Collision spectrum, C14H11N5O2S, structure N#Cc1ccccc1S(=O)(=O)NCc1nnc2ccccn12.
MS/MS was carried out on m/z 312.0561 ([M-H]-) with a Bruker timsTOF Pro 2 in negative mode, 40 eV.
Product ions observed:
strong (>30%): 118.042 [C6H4N3-]
medium (5-30%): 91.030 102.035 [C7H4N-]
Collision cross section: 167.1
